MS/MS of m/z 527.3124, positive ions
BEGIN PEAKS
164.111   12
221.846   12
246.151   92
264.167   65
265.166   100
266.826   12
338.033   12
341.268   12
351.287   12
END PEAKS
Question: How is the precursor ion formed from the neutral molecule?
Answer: [2M+H]+
Question: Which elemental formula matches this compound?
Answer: C15H21NO3
Question: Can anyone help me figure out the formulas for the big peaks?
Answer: 246.151 C15H20NO2+
Question: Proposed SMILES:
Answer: O=C(O)C1(C(=O)N2CCCC3(CC=CCC3)C2)CC1
Question: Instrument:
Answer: Bruker timsTOF Pro 2
Question: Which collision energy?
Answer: 40 eV
Question: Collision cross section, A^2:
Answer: 223.5
